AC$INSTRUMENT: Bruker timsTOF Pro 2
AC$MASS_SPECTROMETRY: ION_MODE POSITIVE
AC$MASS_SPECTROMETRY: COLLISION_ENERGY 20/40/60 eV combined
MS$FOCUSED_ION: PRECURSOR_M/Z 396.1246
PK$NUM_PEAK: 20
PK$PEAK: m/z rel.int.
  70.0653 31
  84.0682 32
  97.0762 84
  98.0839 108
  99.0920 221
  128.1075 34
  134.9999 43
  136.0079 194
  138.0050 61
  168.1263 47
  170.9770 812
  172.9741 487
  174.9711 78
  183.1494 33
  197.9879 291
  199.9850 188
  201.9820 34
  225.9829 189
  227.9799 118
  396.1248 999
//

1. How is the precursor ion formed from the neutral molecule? [M+H]+
2. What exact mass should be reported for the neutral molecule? 395.1167
3. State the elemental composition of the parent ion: C19H24Cl2N3O2+
4. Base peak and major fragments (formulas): 225.9829 C10H6Cl2NO+; 197.9879 C9H6Cl2N+; 99.0920 C5H11N2+; 98.0839 C5H10N2+; 97.0762 C5H9N2+
5. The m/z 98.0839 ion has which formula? C5H10N2+
6. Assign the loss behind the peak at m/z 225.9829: C9H18N2O
7. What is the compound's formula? C19H23Cl2N3O2
8. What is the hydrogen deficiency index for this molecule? 9
9. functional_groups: tertiary amine, benzene ring, piperazine, aryl chloride
10. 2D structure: Clc1cc(Cl)cc(-c2nc(CN3CCN(CC4CCOC4)CC3)co2)c1
11. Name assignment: 1-{[2-(3,5-dichlorophenyl)-1,3-oxazol-4-yl]methyl}-4-[(oxolan-3-yl)methyl]piperazine
